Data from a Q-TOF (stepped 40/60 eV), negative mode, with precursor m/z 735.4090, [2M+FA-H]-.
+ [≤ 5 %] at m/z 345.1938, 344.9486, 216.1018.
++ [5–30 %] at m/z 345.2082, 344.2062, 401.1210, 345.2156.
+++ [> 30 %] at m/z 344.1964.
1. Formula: C19H27N3O3
2. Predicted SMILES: CC(C)(C)c1ccc(C(=O)NCC(=O)NC2CCNC(=O)CC2)cc1
3. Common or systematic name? 2-[(4-tert-butylphenyl)formamido]-N-(7-oxoazepan-4-yl)acetamide
